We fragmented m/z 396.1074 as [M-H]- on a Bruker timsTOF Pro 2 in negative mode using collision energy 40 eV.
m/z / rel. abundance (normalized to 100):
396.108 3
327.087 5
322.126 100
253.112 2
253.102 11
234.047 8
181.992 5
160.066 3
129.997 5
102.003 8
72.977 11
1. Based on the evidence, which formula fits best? C17H23N3O4S2
2. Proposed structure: O=C(CN1CSCC1=O)Nc1ccc(S(=O)(=O)N2CCCCCC2)cc1
3. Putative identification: N-[4-(azepane-1-sulfonyl)phenyl]-2-(4-oxo-1,3-thiazolidin-3-yl)acetamide
